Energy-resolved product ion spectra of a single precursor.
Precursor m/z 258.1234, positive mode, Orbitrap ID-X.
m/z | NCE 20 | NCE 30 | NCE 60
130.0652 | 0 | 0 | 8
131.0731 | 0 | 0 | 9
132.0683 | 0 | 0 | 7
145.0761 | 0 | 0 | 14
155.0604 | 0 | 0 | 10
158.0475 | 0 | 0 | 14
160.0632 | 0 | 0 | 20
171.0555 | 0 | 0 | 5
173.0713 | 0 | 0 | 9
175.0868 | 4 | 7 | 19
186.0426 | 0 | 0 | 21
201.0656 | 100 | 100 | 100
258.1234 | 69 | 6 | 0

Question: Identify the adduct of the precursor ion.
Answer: [M+H]+
Question: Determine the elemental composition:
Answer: C14H15N3O2
Question: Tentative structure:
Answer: Cn1c(=O)ccc2ccc(NC(=O)NC3CC3)cc21
